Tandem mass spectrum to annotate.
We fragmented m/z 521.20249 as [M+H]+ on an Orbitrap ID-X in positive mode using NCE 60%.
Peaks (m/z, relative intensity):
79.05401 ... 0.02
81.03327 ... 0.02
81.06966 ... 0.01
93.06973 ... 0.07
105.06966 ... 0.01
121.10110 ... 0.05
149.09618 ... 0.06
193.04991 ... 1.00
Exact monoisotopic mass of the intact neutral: 520.1945
Annotate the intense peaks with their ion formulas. 193.04991 C10H9O4+, 149.09618 C10H13O+, 93.06973 C7H9+
So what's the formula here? C26H32O11
Sum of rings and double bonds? 11
Structural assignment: Cc1cc(=O)c2c(O)cc(OC3OC(COC(=O)C4=CCC(C(C)(C)O)CC4)C(O)C(O)C3O)cc2o1
Library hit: cypellocarpin C
Organisms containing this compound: Eucalyptus cypellocarpa, Eucalyptus camaldulensis, Eucalyptus globulus
